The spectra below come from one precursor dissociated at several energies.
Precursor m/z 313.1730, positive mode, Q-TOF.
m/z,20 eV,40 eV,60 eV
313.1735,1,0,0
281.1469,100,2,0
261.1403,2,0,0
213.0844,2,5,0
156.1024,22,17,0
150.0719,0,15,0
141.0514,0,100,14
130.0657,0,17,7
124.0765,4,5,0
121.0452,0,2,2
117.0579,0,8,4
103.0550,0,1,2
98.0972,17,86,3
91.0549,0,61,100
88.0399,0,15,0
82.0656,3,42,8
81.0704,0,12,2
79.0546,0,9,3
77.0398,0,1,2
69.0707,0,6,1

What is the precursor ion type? [M+H]+. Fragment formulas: 281.1469 C15H19F2N2O+; 156.1024 C8H14NO2+; 150.0719 C9H9FN+; 141.0514 C8H7F2+; 98.0972 C6H12N+; 82.0656 C5H8N+; 81.0704 C6H9+. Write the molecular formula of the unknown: C16H22F2N2O2. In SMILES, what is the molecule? COC1(C)CCN(C(=O)NC(c2ccccc2)C(F)F)CC1.
